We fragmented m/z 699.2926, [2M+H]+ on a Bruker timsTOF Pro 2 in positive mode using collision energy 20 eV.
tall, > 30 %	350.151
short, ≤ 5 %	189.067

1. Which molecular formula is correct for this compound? C20H19N3O3
2. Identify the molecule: N-[2-(1-benzofuran-2-yl)ethyl]-4-(2-oxoimidazolidin-1-yl)benzamide
3. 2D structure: O=C(NCCc1cc2ccccc2o1)c1ccc(N2CCNC2=O)cc1
